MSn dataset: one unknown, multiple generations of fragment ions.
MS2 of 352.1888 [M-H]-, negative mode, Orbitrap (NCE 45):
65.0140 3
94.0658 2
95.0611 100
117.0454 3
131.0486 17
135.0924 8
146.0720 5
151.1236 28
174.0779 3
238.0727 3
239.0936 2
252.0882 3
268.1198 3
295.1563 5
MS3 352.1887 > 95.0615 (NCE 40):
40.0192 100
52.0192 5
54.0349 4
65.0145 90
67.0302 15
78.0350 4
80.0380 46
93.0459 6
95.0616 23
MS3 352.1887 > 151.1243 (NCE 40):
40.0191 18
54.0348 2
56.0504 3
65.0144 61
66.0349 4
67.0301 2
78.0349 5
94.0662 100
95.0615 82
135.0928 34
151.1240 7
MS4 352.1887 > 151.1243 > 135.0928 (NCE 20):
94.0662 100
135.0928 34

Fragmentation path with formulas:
C18H22N7O- -(C13H15N5O)-> C5H7N2-
C18H22N7O- -(C9H7N5O)-> C9H15N2- -(CH4)-> C8H11N2-
1. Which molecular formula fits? C18H23N7O
2. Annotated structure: CCc1c(C(=O)Nc2cccc(-c3nnnn3C)c2)cnn1C(C)(C)C
